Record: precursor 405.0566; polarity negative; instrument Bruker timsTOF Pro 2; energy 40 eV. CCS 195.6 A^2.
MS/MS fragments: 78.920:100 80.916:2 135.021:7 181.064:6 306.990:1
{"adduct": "[M-H]-", "formula": "C17H19BrN4O3", "diagnostic_ions": "78.920 = bromide", "smiles": "CC(=O)NC(C)(C)c1noc(C2CCN(c3ccccc3Br)C2=O)n1"}
